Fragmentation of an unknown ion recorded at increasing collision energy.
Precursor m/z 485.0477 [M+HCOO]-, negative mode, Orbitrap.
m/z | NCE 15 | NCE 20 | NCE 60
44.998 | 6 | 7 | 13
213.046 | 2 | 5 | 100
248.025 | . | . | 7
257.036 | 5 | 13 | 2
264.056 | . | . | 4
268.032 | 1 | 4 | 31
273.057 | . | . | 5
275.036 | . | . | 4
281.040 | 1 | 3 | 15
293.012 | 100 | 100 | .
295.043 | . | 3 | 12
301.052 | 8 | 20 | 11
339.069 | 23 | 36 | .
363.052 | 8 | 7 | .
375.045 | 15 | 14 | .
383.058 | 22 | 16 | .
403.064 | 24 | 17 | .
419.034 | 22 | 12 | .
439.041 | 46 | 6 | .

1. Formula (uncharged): C18H12ClF3N4O4
2. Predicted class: Quinolines and derivatives / Quinoline carboxylic acids
3. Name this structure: Delafloxacin
4. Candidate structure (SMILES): n1c(N)c(F)cc(F)c1-n1cc(C(=O)O)c(=O)c2cc(F)c(N3CC(O)C3)c(Cl)c21
